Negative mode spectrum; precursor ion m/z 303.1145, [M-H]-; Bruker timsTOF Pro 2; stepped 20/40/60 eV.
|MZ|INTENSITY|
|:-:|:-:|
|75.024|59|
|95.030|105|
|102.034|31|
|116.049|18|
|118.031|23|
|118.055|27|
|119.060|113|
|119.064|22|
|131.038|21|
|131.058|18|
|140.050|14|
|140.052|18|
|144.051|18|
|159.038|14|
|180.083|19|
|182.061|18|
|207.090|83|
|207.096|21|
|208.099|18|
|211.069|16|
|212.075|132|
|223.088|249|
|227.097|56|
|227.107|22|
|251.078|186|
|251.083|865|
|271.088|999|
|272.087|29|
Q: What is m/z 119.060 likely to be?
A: C7H7N2-
Q: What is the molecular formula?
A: C16H17FN2O3
Q: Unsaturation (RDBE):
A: 9
Q: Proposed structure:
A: COC(=O)C(NC(=O)c1[nH]c(C)cc1C)c1ccccc1F
Q: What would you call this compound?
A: methyl 2-[(3,5-dimethyl-1H-pyrrol-2-yl)formamido]-2-(2-fluorophenyl)acetate
